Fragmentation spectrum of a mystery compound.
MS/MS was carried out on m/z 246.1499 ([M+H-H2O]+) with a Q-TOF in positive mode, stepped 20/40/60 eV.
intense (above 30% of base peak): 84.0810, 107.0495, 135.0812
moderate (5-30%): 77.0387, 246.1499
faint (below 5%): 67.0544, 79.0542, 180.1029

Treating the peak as [M+H-H2O]+ leaves a neutral of 246.1499 + 17.0033 = 263.1532 Da.
A 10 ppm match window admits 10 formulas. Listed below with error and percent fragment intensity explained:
C8H21N7OS +1.4 ppm, 100%
C15H21NO3 +4.0 ppm, 100%
C9H22N5O2P +7.9 ppm, 100%
C8H18FN7O2 +9.8 ppm, 100%
Coverage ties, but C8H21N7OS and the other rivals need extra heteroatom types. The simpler C15H21NO3 is right (+4.0 ppm; RDBE 6).
So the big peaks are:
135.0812 C9H11O+, loss of C6H9NO
107.0495 C7H7O+, loss of C8H13NO; hydroxybenzyl
84.0810 C5H10N+, loss of C10H10O2
79.0542 C6H7+, loss of C9H13NO2
77.0387 C6H5+, loss of C9H15NO2; phenyl
67.0544 C5H7+, loss of C10H13NO2
Candidate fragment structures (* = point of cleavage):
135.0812 *Cc1ccc(OCC)cc1
84.0810 *NCC1(*)CCC1
79.0542 *c1ccc(*)cc1
77.0387 *c1ccc(*)cc1
With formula C15H21NO3, the structure that explains the spectrum is C(=O)(Cc1ccc(OCC)cc1)NCC1(O)CCC1.
